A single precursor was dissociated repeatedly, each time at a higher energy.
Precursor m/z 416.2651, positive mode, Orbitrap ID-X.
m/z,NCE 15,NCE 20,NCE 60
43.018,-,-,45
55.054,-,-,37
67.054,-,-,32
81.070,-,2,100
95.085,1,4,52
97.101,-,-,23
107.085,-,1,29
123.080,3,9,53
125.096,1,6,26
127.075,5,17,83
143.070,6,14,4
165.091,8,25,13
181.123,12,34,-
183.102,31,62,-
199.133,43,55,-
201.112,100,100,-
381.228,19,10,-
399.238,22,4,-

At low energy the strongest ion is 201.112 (C10H17O4+), but at high energy 81.070 (C6H9+) outgrows it.
ADDUCT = [M+NH4]+
FORMULA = C21H34O7
CLASS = Dicarboxylic acids and derivatives
SMILES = CCC(CC1CCC(C(C)C(=O)O)O1)OC(=O)C(C)C1CCC(CC(C)=O)O1
